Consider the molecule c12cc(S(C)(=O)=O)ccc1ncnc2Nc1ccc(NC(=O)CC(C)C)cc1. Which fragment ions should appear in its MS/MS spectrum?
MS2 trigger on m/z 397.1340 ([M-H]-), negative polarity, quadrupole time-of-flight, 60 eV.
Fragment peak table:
(232.075, 7); (233.084, 30); (234.091, 100); (259.062, 8); (260.119, 18); (261.078, 75); (303.125, 5); (317.140, 3)
Collision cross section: 205.3
